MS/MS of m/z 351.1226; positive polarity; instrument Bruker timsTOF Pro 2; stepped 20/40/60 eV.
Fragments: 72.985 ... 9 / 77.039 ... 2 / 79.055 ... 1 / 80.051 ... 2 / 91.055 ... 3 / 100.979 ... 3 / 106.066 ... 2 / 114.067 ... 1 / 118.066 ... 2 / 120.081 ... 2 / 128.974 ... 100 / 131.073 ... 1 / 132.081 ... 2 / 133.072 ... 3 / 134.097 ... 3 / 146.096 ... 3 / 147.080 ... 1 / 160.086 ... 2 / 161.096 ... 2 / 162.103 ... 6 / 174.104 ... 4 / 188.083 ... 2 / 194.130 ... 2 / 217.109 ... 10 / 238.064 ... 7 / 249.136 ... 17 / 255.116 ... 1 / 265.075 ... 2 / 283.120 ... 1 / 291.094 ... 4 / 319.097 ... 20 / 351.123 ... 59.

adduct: [M+H]+
neutral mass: 350.1146
precursor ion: C16H20ClN4O3+
fragments: 319.097 C15H16ClN4O2+, 249.136 C12H17N4O2+, 238.064 C12H13ClNO2+, 128.974 C5H2ClO2+, 72.985 C3H2Cl+
neutral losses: CH4O (methanol) to 319.097
formula: C16H19ClN4O3
rdbe: 9
groups: amide, methoxy, pyrrolidine, furan, aryl chloride
smiles: COCc1n[nH]c(C2CN(C(=O)c3ccc(Cl)o3)CC2C2CC2)n1
name: 5-[(3R,4R)-1-(5-chlorofuran-2-carbonyl)-4-cyclopropylpyrrolidin-3-yl]-3-(methoxymethyl)-1H-1,2,4-triazole
